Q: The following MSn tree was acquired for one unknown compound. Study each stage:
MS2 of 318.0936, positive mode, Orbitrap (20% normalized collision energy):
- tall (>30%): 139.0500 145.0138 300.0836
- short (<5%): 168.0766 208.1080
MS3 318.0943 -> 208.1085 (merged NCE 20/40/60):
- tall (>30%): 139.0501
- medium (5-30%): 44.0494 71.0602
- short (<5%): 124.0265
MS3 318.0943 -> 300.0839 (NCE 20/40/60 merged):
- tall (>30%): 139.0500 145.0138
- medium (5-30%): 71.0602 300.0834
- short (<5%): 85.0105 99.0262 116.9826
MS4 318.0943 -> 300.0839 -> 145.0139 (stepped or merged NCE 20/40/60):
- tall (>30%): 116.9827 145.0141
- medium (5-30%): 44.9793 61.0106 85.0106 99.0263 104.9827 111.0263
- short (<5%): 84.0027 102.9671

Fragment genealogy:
C12H20N3O3S2+ -(C2H6OS2)-> C10H14N3O2+
C12H20N3O3S2+ -(H2O)-> C12H18N3O2S2+ -(C6H9N3O2)-> C6H9S2+
Adduct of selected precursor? [M+H]+
Molecular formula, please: C12H19N3O3S2
Inferred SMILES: COc1nn(C)cc1C(=O)NCC1(O)CSCCSC1
